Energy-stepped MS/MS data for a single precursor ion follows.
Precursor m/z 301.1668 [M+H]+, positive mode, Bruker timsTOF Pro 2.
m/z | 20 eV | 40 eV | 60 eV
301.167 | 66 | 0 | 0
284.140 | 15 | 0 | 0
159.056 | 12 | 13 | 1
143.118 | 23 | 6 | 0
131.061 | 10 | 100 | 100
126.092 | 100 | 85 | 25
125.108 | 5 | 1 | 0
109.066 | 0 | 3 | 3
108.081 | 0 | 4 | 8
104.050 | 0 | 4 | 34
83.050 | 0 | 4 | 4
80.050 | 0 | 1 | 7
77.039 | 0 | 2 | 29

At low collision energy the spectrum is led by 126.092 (C7H12NO+); at high energy, 131.061 (C8H7N2+) takes over.
- Exercise: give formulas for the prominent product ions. 284.140 C16H18N3O2+, 159.056 C9H7N2O+, 143.118 C7H15N2O+, 131.061 C8H7N2+, 126.092 C7H12NO+, 104.050 C7H6N+, 77.039 C6H5+
- Give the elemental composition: C16H20N4O2
- Best-matching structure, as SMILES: NC(=O)CC1CCCN(C(=O)Cc2n[nH]c3ccccc23)C1
